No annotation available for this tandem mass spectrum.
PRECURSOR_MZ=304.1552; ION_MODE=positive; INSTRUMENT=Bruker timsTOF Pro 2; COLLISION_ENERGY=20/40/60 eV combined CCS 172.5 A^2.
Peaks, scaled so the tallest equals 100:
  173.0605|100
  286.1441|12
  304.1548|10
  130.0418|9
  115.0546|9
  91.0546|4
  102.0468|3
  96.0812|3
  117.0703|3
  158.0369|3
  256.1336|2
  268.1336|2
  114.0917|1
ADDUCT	[M+H]+
FRAGMENTS	286.1441 C17H20NO3+, 173.0605 C11H9O2+, 130.0418 C9H6O+, 115.0546 C9H7+, 102.0468 C8H6+, 91.0546 C7H7+
FORMULA	C17H21NO4
RDBE	8
SMILES	CCc1ccc2occ(C(=O)N3CCCC(O)(CO)C3)c2c1
NAME	1-(5-ethyl-1-benzofuran-3-carbonyl)-3-(hydroxymethyl)piperidin-3-ol
